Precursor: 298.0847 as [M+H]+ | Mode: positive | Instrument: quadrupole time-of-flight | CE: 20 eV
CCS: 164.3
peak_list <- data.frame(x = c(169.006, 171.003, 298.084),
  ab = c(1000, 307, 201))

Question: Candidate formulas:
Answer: C9H13F2N3O6 (+0.6 ppm), C14H16ClNO4 (+2.1 ppm), C8H8F5N7 (+4.3 ppm), C15H11N3O4 (+8.3 ppm); 46 CHNOPSFCl formulas within 10 ppm
Question: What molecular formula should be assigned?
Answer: C14H16ClNO4
Question: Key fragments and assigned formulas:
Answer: 169.006 C8H6ClO2+
Question: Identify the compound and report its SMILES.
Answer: COc1ccc(C(=O)N2CCC(C(=O)O)CC2)c(Cl)c1
